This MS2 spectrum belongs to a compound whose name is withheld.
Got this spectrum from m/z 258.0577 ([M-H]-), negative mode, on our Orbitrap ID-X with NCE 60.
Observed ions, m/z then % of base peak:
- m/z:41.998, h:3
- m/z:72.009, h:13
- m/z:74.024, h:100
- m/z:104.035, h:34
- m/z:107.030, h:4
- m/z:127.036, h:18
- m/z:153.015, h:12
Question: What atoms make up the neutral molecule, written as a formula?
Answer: C11H11F2NO4
Question: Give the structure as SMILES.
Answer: O=C(Cc1ccc(F)c(F)c1)NC(CO)C(=O)O
